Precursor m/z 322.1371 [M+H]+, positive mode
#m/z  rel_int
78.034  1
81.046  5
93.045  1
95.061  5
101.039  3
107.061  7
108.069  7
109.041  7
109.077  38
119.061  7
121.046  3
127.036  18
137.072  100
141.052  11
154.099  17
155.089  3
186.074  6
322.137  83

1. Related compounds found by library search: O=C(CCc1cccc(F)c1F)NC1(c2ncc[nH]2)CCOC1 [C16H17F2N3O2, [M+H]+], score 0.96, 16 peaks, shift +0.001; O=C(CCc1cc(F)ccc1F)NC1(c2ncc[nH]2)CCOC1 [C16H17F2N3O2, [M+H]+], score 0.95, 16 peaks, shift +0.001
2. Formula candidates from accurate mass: C11H23N5O2S2 (+1.6 ppm), C16H17F2N3O2 (+2.9 ppm), C21H17F2N (-9.6 ppm); 41 CHNOPSFCl formulas within 10 ppm
3. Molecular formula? C16H17F2N3O2
4. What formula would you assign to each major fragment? 186.074 C9H10F2NO+; 141.052 C8H7F2+; 127.036 C7H5F2+
5. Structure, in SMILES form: O=C(CCc1ccc(F)cc1F)NC1(c2ncc[nH]2)CCOC1
6. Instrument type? Bruker timsTOF Pro 2
7. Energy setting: stepped 20/40/60 eV
